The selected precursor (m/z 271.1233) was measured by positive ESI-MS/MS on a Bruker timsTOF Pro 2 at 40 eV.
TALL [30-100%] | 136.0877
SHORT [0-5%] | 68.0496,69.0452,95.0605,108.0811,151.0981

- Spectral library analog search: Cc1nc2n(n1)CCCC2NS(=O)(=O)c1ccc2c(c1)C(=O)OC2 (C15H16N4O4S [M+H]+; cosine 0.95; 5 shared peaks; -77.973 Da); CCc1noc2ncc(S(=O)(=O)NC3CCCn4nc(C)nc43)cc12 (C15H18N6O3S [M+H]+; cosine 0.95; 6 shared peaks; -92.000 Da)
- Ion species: [M+H]+
- Assigned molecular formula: C11H18N4O2S
- What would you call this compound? 1-methyl-N-{2-methyl-5H,6H,7H,8H-[1,2,4]triazolo[1,5-a]pyridin-8-yl}cyclopropane-1-sulfonamide
- Structure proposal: Cc1nc2n(n1)CCCC2NS(=O)(=O)C1(C)CC1
